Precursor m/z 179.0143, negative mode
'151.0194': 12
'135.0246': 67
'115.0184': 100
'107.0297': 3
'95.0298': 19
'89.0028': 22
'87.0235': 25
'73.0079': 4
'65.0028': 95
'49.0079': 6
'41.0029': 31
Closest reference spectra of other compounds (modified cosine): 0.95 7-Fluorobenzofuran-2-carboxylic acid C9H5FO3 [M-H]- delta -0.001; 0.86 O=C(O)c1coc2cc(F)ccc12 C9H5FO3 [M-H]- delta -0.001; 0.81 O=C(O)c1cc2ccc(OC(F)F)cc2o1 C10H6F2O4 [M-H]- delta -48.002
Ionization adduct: [M-H]-
Molecular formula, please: C9H5FO3
Structure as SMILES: O=C(O)c1coc2ccc(F)cc12
Instrument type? Orbitrap ID-X
Collision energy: NCE 60
